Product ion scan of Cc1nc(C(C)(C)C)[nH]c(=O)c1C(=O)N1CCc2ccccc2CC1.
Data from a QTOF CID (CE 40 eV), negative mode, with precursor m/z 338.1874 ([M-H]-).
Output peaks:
>30%: 165.104, 208.109, 338.189
5-30%: 164.096, 178.111, 190.099, 191.082, 221.117
CCS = 190.5
